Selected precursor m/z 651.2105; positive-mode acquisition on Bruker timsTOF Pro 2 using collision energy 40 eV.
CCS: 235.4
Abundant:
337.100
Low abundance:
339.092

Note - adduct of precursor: [2M+Na]+
Composition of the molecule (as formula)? C14H19FN2O3S
